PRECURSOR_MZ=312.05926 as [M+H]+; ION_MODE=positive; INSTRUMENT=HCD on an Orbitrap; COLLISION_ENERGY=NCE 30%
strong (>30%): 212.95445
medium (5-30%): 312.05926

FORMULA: C14H18BrNO2
SMILES: COc1ccc(Br)cc1C(=O)N1CCCCCC1
NAME: azepan-1-yl(5-bromo-2-methoxyphenyl)methanone
